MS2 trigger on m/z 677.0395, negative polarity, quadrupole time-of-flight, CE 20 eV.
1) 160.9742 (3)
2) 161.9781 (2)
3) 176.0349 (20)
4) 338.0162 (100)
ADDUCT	[2M-H]-
NEUTRAL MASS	339.0235
FORMULA	C14H13NO5S2
FRAGMENTS	338.0162 C14H12NO5S2-, 176.0349 C9H6NO3-
GROUPS	carboxylic acid, amide, sulfone, benzene ring, thiophene
NAME	3-{[(3-methanesulfonylthiophen-2-yl)formamido]methyl}benzoic acid
SMILES	CS(=O)(=O)c1ccsc1C(=O)NCc1cccc(C(=O)O)c1
